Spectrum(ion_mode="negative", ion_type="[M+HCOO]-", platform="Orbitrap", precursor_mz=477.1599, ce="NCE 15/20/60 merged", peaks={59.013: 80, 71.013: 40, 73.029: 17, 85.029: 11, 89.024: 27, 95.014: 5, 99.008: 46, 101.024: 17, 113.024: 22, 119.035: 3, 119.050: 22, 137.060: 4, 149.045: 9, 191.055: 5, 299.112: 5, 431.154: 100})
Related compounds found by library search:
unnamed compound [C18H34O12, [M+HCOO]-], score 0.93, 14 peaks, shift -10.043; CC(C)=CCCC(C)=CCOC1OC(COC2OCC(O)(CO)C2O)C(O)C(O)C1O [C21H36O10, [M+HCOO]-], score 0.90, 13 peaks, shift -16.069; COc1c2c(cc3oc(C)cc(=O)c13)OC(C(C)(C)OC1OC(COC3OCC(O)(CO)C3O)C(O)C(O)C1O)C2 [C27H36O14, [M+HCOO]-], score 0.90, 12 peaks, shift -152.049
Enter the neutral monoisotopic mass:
432.1632
Possible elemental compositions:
C11H26ClF5N8S (+1.7 ppm), C19H28O11 (-3.4 ppm), C19H19F3N8O (-3.9 ppm); 101 CHNOPSFCl formulas within 5 ppm
Which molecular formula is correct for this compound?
C19H28O11
Can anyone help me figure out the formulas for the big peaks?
431.154 C19H27O11-; 99.008 C4H3O3-; 89.024 C3H5O3-; 71.013 C3H3O2-; 59.013 C2H3O2-
Neutral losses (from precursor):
CH2O2 (formic acid from the adduct) to 431.154
Is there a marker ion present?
113.024 = hexuronic-acid or hexose ring fragment; 59.013 = acetate or sugar cross-ring ion
Ontology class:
Organooxygen compounds / Carbohydrates and carbohydrate conjugates
Functional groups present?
phenol, alcohol, glycoside, benzene ring
Connectivity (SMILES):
C1(OC2OCC(O)(CO)C2O)C(OCCc2ccc(O)cc2)OC(CO)C(O)C1O
Common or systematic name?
Darendoside A
